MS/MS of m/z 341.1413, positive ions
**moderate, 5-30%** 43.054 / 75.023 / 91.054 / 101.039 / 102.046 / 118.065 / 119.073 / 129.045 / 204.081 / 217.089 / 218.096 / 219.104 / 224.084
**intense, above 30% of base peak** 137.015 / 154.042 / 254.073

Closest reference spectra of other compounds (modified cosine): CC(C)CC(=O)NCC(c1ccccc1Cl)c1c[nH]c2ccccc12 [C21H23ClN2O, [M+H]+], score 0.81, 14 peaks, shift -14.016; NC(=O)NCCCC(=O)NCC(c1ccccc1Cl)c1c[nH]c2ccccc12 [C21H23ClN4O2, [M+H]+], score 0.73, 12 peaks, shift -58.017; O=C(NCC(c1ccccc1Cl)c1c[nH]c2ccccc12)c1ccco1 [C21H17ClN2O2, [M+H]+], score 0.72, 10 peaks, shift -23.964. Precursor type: [M+H]+. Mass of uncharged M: 340.1342. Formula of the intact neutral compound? C20H21ClN2O. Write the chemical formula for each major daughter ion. 254.073 C16H13ClN+, 224.084 C12H15ClNO+, 218.096 C16H12N+, 154.042 C8H9ClN+, 137.015 C8H6Cl+, 119.073 C8H9N+, 102.046 C8H6+, 75.023 C6H3+. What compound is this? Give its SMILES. c1ccc(Cl)c(C(CNC(=O)C(C)C)c2c[nH]c3ccccc23)c1. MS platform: Orbitrap ID-X, MSn scans merged into one pseudo-MS2. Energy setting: NCE 15/20/40/60 merged.
